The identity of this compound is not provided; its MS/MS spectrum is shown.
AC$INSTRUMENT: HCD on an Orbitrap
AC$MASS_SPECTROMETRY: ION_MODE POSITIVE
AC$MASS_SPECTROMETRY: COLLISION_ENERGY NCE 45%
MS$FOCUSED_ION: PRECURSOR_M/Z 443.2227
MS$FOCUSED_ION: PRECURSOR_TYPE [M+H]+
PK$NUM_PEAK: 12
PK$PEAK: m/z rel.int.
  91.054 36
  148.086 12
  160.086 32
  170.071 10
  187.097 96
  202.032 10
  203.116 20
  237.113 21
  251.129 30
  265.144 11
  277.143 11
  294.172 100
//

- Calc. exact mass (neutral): 442.2169
- Parent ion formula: C27H28FN4O+
- Annotated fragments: 203.116 C12H15N2O+, 160.086 C9H10N3+, 91.054 C7H7+
- Fragment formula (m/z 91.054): C7H7+
- Which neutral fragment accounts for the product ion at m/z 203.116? C15H13FN2
- Diagnostic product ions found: 91.054 = benzyl/tropylium
- Formula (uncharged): C27H27FN4O
- Unsaturation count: 16
- Functional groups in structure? amide, aniline nitrogen, benzene ring, pyridine, indole, piperazine, aryl fluoride
- Record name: 3-{1-[(2-FLUOROPHENYL)METHYL]-1H-INDOL-3-YL}-1-[4-(PYRIDIN-2-YL)PIPERAZIN-1-YL]PROPAN-1-ONE
- 2D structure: O=C(CCc1cn(Cc2ccccc2F)c2ccccc12)N1CCN(c2ccccn2)CC1
